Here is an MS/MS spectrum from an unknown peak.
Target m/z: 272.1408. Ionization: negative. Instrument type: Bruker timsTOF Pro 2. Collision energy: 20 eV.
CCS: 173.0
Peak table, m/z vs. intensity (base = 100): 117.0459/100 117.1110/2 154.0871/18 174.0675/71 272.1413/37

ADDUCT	[M-H]-
NEUTRAL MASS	273.1477
PRECURSOR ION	C15H18N3O2-
FRAGMENTS	174.0675 C9H8N3O-; 154.0871 C8H12NO2-; 117.0459 C7H5N2-
FORMULA	C15H19N3O2
RDBE	8
GROUPS	amide, nitrile, benzene ring
NAME	N-{[(4-cyanophenyl)carbamoyl]methyl}-4-methylpentanamide
SMILES	CC(C)CCC(=O)NCC(=O)Nc1ccc(C#N)cc1
